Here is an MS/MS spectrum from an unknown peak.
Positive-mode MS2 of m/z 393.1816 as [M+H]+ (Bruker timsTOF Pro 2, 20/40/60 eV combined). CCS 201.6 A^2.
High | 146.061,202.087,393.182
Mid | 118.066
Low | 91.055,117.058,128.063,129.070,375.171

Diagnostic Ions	91.055 = benzyl/tropylium
Formula	C23H24N2O4
Rdbe	13
Groups	carboxylic acid, amide, benzene ring, pyrrolidine
Smiles	CCC(=O)N1CCc2cc(C(=O)N3CC(C(=O)O)C(c4ccccc4)C3)ccc21
Name	(3S,4R)-4-phenyl-1-(1-propanoyl-2,3-dihydro-1H-indole-5-carbonyl)pyrrolidine-3-carboxylic acid
